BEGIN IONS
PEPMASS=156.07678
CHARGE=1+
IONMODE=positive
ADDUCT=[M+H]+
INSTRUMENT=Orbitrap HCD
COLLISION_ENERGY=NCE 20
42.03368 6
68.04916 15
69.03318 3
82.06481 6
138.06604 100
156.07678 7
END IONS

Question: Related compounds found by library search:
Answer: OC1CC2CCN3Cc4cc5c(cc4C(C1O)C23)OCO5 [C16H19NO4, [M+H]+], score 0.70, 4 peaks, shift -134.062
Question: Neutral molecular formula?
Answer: C6H9N3O2
Question: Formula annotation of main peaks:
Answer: 138.06604 C6H8N3O+
Question: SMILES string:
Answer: c1c(CCC(=O)O)nnn1C
